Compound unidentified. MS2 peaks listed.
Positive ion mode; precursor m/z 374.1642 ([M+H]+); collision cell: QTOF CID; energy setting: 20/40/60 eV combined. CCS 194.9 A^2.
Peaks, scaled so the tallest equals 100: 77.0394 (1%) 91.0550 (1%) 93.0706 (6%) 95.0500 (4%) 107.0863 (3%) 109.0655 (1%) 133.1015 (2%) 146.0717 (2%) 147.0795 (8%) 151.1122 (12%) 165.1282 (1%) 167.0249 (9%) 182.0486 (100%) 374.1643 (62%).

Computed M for [M+H]+: 374.1642 - 1.0073 = 373.1569
How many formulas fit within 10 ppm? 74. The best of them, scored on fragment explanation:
C18H23N5O2S -0.9 ppm, 100%
C13H24ClN9S +1.4 ppm, 100%
C19H29Cl2NO2 -1.6 ppm, 100%
C15H21F2N5O4 +2.0 ppm, 100%
C20H24ClN3O2 +3.3 ppm, 100%
Although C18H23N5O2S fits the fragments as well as C20H24ClN3O2 does, the formula is C20H24ClN3O2 (+3.3 ppm, RDBE 10).
Diagnostic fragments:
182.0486 C8H9ClN3+, loss of C12H16O2
167.0249 C10H3N2O+, loss of C10H22ClNO
151.1122 C10H15O+, loss of C10H10ClN3O
95.0500 C6H7O+, loss of C14H18ClN3O
93.0706 C7H9+, loss of C13H16ClN3O2
Putative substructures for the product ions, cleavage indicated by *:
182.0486 *Nc1nc2cc(Cl)ccc2n1C
151.1122 *C12CC3CC(C1)CC(O)(C3)C2
Everything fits N-(5-chloro-1-methyl-1H-1,3-benzodiazol-2-yl)-2-(3-hydroxyadamantan-1-yl)acetamide, C20H24ClN3O2, SMILES Cn1c(NC(=O)CC23CC4CC(CC(O)(C4)C2)C3)nc2cc(Cl)ccc21.
